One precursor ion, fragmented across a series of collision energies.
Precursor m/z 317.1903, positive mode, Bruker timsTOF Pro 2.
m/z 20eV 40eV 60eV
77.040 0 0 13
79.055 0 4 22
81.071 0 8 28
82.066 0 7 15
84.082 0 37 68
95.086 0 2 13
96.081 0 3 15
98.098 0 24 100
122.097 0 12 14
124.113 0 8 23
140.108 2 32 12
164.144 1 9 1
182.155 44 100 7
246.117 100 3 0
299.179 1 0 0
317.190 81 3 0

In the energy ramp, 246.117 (C11H20NO3S+) starts as the base peak and 98.098 (C6H12N+) ends as it.
Question: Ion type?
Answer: [M+H]+
Question: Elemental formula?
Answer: C15H28N2O3S
Question: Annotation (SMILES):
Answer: C=CCCC(O)CN1CCC(S(=O)(=O)N2CCCC2)CC1
